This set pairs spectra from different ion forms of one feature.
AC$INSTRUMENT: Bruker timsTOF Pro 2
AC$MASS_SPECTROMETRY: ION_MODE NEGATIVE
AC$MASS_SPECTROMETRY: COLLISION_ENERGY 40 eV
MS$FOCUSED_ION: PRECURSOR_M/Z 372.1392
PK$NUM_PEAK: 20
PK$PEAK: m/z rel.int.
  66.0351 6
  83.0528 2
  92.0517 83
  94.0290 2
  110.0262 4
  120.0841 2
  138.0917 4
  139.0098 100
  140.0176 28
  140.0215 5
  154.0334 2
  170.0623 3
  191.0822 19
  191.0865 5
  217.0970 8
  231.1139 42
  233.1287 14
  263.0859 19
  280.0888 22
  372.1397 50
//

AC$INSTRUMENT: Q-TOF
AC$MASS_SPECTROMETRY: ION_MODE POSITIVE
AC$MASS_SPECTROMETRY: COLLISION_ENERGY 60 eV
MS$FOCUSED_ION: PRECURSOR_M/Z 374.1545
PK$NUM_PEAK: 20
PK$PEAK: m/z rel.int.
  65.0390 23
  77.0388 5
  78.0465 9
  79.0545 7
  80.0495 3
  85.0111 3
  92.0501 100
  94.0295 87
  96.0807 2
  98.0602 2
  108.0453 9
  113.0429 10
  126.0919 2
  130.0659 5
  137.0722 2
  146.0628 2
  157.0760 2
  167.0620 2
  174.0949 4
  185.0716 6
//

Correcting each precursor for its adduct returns 373.1465 from 372.1392 as [M-H]-, 373.1472 from 374.1545 as [M+H]+.
Predicted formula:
C19H23N3O3S
Write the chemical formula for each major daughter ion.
from the [M-H]- precursor, 231.1139 C13H15N2O2-, 191.0822 C10H11N2O2-, 140.0176 C6H6NOS-, 139.0098 C6H5NOS-, 92.0517 C6H6N-
Record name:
9-(phenylimino)-4-(1H-pyrrole-3-carbonyl)-1-oxa-9lambda6-thia-4-azaspiro[5.5]undecan-9-one
Annotation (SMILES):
O=C(c1cc[nH]c1)N1CCOC2(CCS(=O)(=Nc3ccccc3)CC2)C1
